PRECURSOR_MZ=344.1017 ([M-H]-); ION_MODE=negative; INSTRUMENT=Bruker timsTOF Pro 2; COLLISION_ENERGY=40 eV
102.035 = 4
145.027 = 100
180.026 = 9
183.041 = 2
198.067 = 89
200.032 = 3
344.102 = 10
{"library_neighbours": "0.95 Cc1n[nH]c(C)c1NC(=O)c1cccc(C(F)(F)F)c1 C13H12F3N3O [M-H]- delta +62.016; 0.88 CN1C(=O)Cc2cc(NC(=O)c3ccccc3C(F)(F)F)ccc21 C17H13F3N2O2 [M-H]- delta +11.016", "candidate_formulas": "C18H14F3N3O (+0.2 ppm), C12H25ClNO6P (-5.3 ppm), C13H25Cl2NO5 (-5.8 ppm); 77 CHNOPSFCl formulas within 10 ppm", "formula": "C18H14F3N3O", "fragments": "198.067 C11H8N3O-, 145.027 C7H4F3-, 102.035 C7H4N-", "groups": "amide; benzene ring; pyrazole; trifluoromethyl", "smiles": "Cc1n[nH]c(-c2ccccc2)c1NC(=O)c1cccc(C(F)(F)F)c1"}
